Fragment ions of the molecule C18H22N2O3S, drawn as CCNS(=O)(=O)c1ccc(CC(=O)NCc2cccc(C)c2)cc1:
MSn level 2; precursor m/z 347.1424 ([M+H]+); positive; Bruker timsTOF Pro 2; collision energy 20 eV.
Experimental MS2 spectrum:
105.070 100
180.996 4
181.101 4
223.108 2
226.054 20
302.086 6
347.143 38
CCS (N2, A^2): 191.1
